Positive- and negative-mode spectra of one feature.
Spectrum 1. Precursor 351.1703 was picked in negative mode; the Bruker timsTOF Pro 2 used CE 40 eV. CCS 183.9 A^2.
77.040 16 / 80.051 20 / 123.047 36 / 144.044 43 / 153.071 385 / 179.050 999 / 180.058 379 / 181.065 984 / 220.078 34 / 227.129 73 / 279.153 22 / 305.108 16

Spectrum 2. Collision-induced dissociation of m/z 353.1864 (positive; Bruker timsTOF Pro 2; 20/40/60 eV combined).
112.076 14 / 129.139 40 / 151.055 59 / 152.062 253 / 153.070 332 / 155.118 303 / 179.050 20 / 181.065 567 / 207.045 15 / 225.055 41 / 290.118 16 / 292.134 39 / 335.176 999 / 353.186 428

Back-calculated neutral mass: 352.1776 from 351.1703 as [M-H]-; 352.1791 from 353.1864 as [M+H]+.
Q: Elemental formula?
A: C21H24N2O3
Q: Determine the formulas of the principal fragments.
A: from the [M-H]- precursor, 181.065 C13H9O-, 180.058 C13H8O-, 179.050 C13H7O-, 153.071 C12H9-, 144.044 C9H6NO-
Q: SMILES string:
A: CN(C)CC1CCN(C(=O)c2ccccc2-c2ccccc2C(=O)O)C1
